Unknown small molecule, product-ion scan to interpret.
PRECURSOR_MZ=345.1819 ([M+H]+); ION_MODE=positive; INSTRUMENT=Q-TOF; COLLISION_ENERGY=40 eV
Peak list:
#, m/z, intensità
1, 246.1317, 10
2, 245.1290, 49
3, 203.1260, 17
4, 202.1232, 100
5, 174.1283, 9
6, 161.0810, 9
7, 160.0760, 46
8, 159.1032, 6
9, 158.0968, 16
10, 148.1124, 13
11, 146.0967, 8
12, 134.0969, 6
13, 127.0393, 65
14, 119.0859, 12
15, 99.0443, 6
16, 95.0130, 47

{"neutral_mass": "344.1736", "formula": "C19H24N2O4", "rdbe": "9", "smiles": "COC(=O)C1(C(=O)NC2CCN(c3c(C)cc(C)cc3C)C2=O)CC1"}
